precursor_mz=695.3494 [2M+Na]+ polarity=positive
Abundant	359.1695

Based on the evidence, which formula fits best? C16H24N4O4
Hydrogen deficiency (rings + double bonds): 7
Instrument: Bruker timsTOF Pro 2
Energy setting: 20 eV
CCS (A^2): 249.6
